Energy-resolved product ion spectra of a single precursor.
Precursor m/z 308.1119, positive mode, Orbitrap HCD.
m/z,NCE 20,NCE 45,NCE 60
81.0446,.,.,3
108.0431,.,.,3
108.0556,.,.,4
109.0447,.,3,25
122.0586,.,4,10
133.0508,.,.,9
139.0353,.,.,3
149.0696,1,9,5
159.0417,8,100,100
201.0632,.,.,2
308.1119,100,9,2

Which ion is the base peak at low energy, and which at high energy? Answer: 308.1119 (C14H13F3N5+) and 159.0417 (C8H6F3+), respectively.
What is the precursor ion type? [M+H]+. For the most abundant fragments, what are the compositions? 159.0417 C8H6F3+; 109.0447 C7H6F+. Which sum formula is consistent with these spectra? C14H12F3N5. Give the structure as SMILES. Cc1cc(NCc2ccc(C(F)(F)F)cc2)n2ncnc2n1.
